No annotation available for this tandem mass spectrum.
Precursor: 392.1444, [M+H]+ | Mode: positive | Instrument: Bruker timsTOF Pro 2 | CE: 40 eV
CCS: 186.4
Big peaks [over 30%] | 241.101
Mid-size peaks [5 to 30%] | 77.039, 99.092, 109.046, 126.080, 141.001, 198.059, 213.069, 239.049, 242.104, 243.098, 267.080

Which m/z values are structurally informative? 109.046 = fluorobenzyl; 77.039 = phenyl
Empirical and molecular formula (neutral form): C19H22FN3O3S
2D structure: c1cccc(S(=O)(=O)N2CCCN(C(=O)NCc3cccc(F)c3)CC2)c1
